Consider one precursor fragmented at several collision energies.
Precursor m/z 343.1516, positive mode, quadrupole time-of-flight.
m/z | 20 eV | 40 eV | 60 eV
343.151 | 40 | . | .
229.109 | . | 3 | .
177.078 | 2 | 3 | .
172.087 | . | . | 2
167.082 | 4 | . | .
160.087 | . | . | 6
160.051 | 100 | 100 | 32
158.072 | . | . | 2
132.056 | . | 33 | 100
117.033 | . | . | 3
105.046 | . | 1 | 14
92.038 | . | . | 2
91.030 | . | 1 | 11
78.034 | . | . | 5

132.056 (C7H6N3+) becomes the base peak at high energy, while 160.051 (C8H6N3O+) holds that role at low energy.
1. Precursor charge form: [M+H]+
2. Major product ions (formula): 160.051 C8H6N3O+, 132.056 C7H6N3+, 105.046 C6H5N2+, 91.030 C5H3N2+
3. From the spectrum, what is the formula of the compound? C16H18N6O3
4. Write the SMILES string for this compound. n1(C)cnc2cc(C(=O)NC3COCC3Oc3cnn(C)c3)cnc21
